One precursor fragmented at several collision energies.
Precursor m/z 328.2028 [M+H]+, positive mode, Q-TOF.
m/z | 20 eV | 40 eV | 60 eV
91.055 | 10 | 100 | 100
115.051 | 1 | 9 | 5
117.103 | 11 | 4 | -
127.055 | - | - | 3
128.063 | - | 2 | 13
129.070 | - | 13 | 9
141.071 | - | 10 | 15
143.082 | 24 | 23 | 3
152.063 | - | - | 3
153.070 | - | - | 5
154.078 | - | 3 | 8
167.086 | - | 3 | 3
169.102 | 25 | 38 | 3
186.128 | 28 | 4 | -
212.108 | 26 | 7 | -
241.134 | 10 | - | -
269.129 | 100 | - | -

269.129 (C16H17N2O2+) is most intense at low collision energy but is overtaken by 91.055 (C7H7+) at high collision energy.
Identify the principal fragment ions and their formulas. 269.129 C16H17N2O2+, 241.134 C15H17N2O+, 212.108 C14H14NO+, 186.128 C13H16N+, 169.102 C13H13+, 143.082 C6H11N2O2+, 141.071 C11H9+, 129.070 C10H9+. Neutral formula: C19H25N3O2. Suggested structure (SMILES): CCN(C)C(=O)CNC(=O)N1C2C=C(c3ccccc3)CC1CC2.
